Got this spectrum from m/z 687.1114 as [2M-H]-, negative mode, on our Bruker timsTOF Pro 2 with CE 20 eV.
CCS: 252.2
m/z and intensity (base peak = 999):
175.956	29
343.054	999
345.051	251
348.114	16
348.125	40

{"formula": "C14H17ClN2O4S", "smiles": "O=C(O)C1CC2CCCCC2N1S(=O)(=O)c1cncc(Cl)c1"}
